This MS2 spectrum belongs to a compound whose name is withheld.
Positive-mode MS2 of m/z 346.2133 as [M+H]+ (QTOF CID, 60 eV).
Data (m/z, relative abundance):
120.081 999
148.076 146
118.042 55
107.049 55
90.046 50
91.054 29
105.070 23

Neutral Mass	345.2052
Precursor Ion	C19H28N3O3+
Fragments	148.076 C9H10NO+, 120.081 C8H10N+, 107.049 C7H7O+, 90.046 C7H6+
Diagnostic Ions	91.054 = benzyl/tropylium
Formula	C19H27N3O3
Rdbe	8
Groups	amide, tertiary amine, benzene ring, morpholine
Smiles	CNC(=O)c1ccc(CN(C)CC(=O)N2CCOCC2C2CC2)cc1
